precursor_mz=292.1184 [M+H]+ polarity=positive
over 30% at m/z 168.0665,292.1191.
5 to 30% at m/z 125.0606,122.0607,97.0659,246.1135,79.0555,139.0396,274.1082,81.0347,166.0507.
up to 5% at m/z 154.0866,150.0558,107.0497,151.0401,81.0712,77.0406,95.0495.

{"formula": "C15H17NO5", "fragments": "274.1082 C15H16NO4+, 246.1135 C14H16NO3+, 168.0665 C8H10NO3+, 139.0396 C7H7O3+, 125.0606 C7H9O2+, 122.0607 C7H8NO+, 97.0659 C6H9O+, 79.0555 C6H7+", "smiles": "O=C(O)C1c2ccoc2CCN1C(=O)C1CC2CCC1O2", "instrument": "Bruker timsTOF Pro 2", "collision_energy": "20 eV", "ccs": "162.4"}
